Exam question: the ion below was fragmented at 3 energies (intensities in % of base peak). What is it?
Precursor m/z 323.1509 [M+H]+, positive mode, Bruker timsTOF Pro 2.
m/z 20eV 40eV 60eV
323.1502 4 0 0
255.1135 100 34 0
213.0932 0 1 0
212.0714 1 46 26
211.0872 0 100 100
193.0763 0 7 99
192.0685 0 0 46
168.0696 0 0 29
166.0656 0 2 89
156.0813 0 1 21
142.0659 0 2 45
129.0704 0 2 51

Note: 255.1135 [C15H15N2O2+] is the top peak at low CE, replaced by 211.0872 [C13H11N2O+] once the energy is high.
Major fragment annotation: 255.1135 C15H15N2O2+, 212.0714 C13H10NO2+, 211.0872 C13H11N2O+, 193.0763 C13H9N2+, 192.0685 C13H8N2+, 168.0696 C11H8N2+, 166.0656 C12H8N+, 156.0813 C11H10N+
Empirical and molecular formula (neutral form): C18H18N4O2
Predicted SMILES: Cc1cccc(-c2ccc(C(=O)NCCn3ccnc3)c(=O)[nH]2)c1
